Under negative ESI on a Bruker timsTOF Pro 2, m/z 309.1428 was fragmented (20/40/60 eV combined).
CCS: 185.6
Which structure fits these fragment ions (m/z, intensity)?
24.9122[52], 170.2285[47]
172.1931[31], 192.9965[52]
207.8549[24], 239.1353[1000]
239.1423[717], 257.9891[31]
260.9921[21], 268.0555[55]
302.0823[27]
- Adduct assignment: [M-H]-
- what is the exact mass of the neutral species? 310.1504
- MolecularFormula: C13H21F3N2O3
- Please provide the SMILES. C1CCCC(=O)NC1C(=O)NC(C(C)C)C(O)C(F)(F)F
- So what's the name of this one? 7-oxo-N-[(2S,3S)-1,1,1-trifluoro-2-hydroxy-4-methylpentan-3-yl]azepane-2-carboxamide
